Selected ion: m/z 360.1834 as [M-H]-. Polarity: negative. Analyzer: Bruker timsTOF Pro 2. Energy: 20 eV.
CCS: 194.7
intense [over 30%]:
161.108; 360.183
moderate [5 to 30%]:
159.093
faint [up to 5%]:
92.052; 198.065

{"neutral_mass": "361.1903", "formula": "C21H23N5O", "groups": "aniline nitrogen; urea; benzene ring; pyrrolidine; pyrazole", "smiles": "Cc1c(NC(=O)N2CCC(Nc3ccccc3)C2)cnn1-c1ccccc1", "name": "N-(5-methyl-1-phenyl-1H-pyrazol-4-yl)-3-(phenylamino)pyrrolidine-1-carboxamide"}
